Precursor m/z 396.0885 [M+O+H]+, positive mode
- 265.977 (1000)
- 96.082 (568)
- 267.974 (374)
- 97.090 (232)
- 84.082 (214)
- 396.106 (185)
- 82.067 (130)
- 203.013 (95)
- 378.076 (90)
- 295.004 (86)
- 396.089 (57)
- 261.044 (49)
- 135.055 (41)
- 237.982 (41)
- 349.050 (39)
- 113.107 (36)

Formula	C18H19Cl2N3O2
Fragments	378.076 C18H18Cl2N3O2+, 295.004 C13H9Cl2N2O2+, 265.977 C12H6Cl2NO2+, 135.055 C7H7N2O+, 97.090 C6H11N+, 96.082 C6H10N+, 84.082 C5H10N+, 82.067 C5H8N+
Neutral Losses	H2O (water) to 378.076
Rdbe	10
Smiles	CN1CCC(CNC(=O)c2ccc(Oc3cccc(Cl)c3Cl)nc2)C1
Instrument	Bruker timsTOF Pro 2
Collision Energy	40 eV
Ccs	201.5
